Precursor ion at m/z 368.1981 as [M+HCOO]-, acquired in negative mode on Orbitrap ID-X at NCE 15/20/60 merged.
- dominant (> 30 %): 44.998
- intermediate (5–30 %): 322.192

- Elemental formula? C20H25N3O
- Determine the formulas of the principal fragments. 322.192 C20H24N3O-
- What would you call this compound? 2,5-dimethyl-N-{[1-(pyridin-4-yl)piperidin-4-yl]methyl}benzamide
- Molecular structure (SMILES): c1(N2CCC(CNC(=O)c3cc(C)ccc3C)CC2)ccncc1
